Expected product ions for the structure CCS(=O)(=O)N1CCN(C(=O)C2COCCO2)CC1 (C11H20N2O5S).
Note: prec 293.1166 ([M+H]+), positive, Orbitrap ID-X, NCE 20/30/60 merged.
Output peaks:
mz:43.018 int:46 = C2H3O+ / mz:44.049 int:63 = C2H6N+ / mz:57.057 int:30 = C3H7N+ / mz:59.049 int:59 = C3H7O+ / mz:85.076 int:232 = C4H9N2+ / mz:86.084 int:139 = C4H10N2+ / mz:87.044 int:706 = C4H7O2+ / mz:87.091 int:75 = C4H11N2+ / mz:179.085 int:1000 = C6H15N2O2S+ / mz:265.122 int:75 = C10H21N2O4S+ / mz:293.117 int:482 = C11H21N2O5S+
